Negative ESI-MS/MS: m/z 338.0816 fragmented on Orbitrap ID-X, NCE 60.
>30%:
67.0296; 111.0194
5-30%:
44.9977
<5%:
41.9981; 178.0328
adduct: [M+HCOO]-
candidate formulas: C13H15N3O3S (-0.1 ppm), C11H17F2N3S2 (+0.7 ppm), C13H12F5NO (-1.7 ppm), C11H17FNO5P (+1.9 ppm); 23 CHNOPSFCl formulas within 5 ppm
formula: C13H15N3O3S
diagnostic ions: 41.9981 = cyanate
rdbe: 8
smiles: CCc1ccc(C(=O)NCCn2cnc(C(=O)O)c2)s1
